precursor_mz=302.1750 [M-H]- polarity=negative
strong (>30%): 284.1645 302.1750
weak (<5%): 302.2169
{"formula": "C18H25NO3", "precursor_ion": "C18H24NO3-", "fragments": "284.1645 C18H22NO2-", "neutral_losses": "H2O (water) to 284.1645", "smiles": "CC(CCc1ccccc1)NC(=O)C1CCCCC1C(=O)O", "instrument": "Orbitrap ID-X", "collision_energy": "NCE 20%"}
